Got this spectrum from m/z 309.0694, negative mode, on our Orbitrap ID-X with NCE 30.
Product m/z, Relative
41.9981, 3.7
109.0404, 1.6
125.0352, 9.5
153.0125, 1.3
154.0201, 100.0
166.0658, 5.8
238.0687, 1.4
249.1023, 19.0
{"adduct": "[M-H]-", "formula": "C17H14N2O2S", "fragments": "154.0201 C6H6N2OS-, 41.9981 CNO-", "class": "Naphthalenes", "smiles": "c1(C(=O)CSc2nc(=O)cc(C)[nH]2)cccc2ccccc12"}
